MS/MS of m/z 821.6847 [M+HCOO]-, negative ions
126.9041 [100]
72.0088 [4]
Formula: C15H11I4NO4
Fragments: 72.0088 C2H2NO2-
Rdbe: 9
Class: Organic acids and derivatives > Carboxylic acids and derivatives > Amino acids, peptides, and analogues
Name: D-Thyroxine
Smiles: NC(Cc1cc(I)c(Oc2cc(I)c(O)c(I)c2)c(I)c1)C(=O)O
Reported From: Homo sapiens
Instrument: Orbitrap ID-X
Collision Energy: NCE 20
